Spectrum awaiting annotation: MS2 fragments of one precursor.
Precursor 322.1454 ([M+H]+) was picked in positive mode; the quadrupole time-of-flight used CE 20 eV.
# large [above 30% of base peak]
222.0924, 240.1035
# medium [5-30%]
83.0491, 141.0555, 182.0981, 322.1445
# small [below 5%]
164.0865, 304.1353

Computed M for [M+H]+: 322.1454 - 1.0073 = 321.1381
37 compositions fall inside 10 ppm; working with C17H20FNO4 (+1.5 ppm; RDBE 8).
Observed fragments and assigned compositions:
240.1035 C12H15FNO3+, loss of C5H6O
222.0924 C12H13FNO2+, loss of C5H8O2
182.0981 C10H13FNO+, loss of C7H8O3
83.0491 C5H7O+, loss of C12H14FNO3
Which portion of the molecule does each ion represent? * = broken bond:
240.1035 *OCC(=O)N1CCOC(c2ccc(F)cc2)C1
222.0924 *CC(=O)N1CCOC(c2ccc(F)cc2)C1
182.0981 *N1CCOC(c2ccc(F)cc2)C1
83.0491 *C(=O)C1CCC1
The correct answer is 2-[2-(4-fluorophenyl)morpholin-4-yl]-2-oxoethyl cyclobutanecarboxylate, C17H20FNO4, SMILES O=C(OCC(=O)N1CCOC(c2ccc(F)cc2)C1)C1CCC1.
